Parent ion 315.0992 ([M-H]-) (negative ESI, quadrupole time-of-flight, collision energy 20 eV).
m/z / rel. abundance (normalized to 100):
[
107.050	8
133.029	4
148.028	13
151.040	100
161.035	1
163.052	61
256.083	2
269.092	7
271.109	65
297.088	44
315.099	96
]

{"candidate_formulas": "C16H16N2O5 (+1.8 ppm), C10H18F2N2O7 (-5.5 ppm), C11H25ClN2O2S2 (+5.9 ppm); 58 CHNOPSFCl formulas within 10 ppm", "formula": "C16H16N2O5", "groups": "carboxylic acid, amide, benzene ring", "smiles": "Cn1c(=O)oc2cc(NC(=O)C3CC=CCC3C(=O)O)ccc21"}
